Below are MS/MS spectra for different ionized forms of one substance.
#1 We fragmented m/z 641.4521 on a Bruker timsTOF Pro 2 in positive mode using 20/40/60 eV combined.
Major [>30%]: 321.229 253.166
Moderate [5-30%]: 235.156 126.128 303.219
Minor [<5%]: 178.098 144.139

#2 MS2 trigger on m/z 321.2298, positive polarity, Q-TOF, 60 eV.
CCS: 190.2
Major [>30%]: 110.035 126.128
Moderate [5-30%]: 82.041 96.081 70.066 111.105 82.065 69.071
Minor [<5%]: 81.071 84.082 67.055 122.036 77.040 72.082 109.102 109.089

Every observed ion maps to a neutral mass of 320.2224 from 641.4521 as [2M+H]+; 320.2225 from 321.2298 as [M+H]+.
What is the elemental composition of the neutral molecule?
C17H28N4O2
For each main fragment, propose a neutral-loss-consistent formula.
from the [2M+H]+ precursor, 321.229 C17H29N4O2+; 303.219 C17H27N4O+; 253.166 C12H21N4O2+; 235.156 C12H19N4O+; 126.128 C8H16N+
Best-matching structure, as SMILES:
CC(C1CC1)n1cc(NC(=O)N2CC(C)(C)OC(C)(C)C2)cn1
